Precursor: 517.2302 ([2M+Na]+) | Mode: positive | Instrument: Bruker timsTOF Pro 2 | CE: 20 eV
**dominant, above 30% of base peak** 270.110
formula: C14H17NO3
fragments: 270.110 C14H17NNaO3+
